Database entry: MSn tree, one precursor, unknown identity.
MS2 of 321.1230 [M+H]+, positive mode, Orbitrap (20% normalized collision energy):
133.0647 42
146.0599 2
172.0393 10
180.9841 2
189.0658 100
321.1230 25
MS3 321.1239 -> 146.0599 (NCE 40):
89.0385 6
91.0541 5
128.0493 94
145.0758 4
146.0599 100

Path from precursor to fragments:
C19H17N2O3+ -(C10H9NO2)-> C9H8NO+
Based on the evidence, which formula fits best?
C19H16N2O3
What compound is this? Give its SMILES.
CC1Oc2ccccc2C1NC(=O)c1c[nH]c(=O)c2ccccc12
